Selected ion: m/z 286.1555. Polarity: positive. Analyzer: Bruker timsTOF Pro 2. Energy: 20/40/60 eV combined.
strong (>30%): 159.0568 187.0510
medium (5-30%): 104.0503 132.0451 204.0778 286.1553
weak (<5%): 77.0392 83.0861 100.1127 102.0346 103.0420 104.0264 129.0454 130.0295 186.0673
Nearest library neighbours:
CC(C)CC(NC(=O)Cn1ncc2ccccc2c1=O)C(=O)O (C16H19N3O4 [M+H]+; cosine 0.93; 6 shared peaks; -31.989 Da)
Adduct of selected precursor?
[M+H-H2O]+
Exact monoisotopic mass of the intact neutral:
303.1583
Possible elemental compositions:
C11H24F3N3OS (-1.4 ppm), C16H21N3O3 (+1.6 ppm), C13H25ClF3NO (+3.7 ppm), C11H21F4N3O2 (+5.9 ppm); 20 CHNOPSFCl formulas within 10 ppm
Write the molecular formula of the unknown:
C16H21N3O3
Fragment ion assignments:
204.0778 C10H10N3O2+; 187.0510 C10H7N2O2+; 159.0568 C9H7N2O+
Which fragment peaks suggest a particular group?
77.0392 = phenyl
Groups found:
amide, alcohol, benzene ring
Proposed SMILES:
CC(C)(O)C(C)(C)NC(=O)Cn1ncc2ccccc2c1=O
